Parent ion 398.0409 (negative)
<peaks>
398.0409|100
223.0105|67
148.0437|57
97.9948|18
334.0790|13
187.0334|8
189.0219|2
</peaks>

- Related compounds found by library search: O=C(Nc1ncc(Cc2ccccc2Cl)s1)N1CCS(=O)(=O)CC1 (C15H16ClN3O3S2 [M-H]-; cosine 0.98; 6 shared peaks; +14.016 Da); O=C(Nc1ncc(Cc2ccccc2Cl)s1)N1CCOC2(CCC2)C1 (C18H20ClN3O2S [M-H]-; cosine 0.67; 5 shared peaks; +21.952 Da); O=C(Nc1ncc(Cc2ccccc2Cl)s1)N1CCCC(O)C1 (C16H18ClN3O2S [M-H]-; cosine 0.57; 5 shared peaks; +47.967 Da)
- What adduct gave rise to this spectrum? [M-H]-
- Best-fit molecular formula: C16H18ClN3O3S2
- Assigned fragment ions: 223.0105 C10H8ClN2S-; 148.0437 C5H10NO2S-; 97.9948 C3H2N2S-
- Structure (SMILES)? CC1CN(C(=O)Nc2ncc(Cc3ccccc3Cl)s2)CCS1(=O)=O
- Which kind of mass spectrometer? Bruker timsTOF Pro 2
- Collision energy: 20/40/60 eV combined
- CCS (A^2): 197.6
